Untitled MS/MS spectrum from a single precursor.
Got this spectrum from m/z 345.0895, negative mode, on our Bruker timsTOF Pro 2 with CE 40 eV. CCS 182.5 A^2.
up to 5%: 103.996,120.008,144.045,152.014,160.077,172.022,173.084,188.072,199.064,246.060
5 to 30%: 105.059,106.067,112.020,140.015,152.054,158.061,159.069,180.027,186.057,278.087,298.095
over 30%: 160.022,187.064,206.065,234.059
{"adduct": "[M-H]-", "formula": "C15H17F3N2O2S", "smiles": "CSCc1cccc(NC(=O)C2CC(=O)N(CC(F)(F)F)C2)c1"}
